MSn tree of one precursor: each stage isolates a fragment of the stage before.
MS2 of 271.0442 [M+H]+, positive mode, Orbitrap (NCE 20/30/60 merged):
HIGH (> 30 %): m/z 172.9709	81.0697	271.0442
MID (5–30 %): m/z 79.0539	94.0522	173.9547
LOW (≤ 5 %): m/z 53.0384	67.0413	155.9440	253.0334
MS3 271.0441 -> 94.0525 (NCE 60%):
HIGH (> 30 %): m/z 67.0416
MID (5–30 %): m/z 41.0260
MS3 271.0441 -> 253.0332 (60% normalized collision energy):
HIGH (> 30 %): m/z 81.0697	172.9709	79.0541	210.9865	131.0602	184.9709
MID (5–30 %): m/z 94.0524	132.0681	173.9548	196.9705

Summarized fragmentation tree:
C11H16BrN2O+ -(C6H10BrO)-> C5H6N2+
C11H16BrN2O+ -(H2O)-> C11H14BrN2+
1. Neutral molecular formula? C11H15BrN2O
2. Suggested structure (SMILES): OC1CCC(Nc2ccc(Br)cn2)CC1
3. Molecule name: (1r,4r)-4-((5-bromopyridin-2-yl)amino)cyclohexanol
